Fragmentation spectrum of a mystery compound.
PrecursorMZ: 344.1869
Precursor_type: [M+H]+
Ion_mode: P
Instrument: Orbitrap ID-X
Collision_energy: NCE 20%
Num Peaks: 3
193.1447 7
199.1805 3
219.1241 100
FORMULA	C18H22FN5O
SMILES	Cc1ccc(N2CCCC(NC(=O)NCc3cccc(F)c3)C2)nn1
NAME	1-[(3-fluorophenyl)methyl]-3-[1-(6-methylpyridazin-3-yl)piperidin-3-yl]urea
